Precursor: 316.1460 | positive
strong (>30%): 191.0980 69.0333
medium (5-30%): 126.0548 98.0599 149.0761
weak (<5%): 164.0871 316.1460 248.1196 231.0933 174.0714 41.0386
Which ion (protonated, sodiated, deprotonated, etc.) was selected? [M+H]+
Exact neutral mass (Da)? 315.1383
Which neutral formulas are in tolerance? C17H18FN3O2 (+1.3 ppm), C12H21F4N3S (-1.6 ppm), C9H22FN5O4S (+3.4 ppm); 18 CHNOPSFCl formulas within 5 ppm
Composition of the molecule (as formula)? C17H18FN3O2
The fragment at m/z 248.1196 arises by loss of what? C4H4O
Top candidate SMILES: Cc1ccc(F)cc1C1(c2noc(CNC(=O)C3CC3)n2)CC1
Name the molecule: N-({3-[1-(5-fluoro-2-methylphenyl)cyclopropyl]-1,2,4-oxadiazol-5-yl}methyl)cyclopropanecarboxamide
Instrument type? Orbitrap ID-X
Energy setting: NCE 20
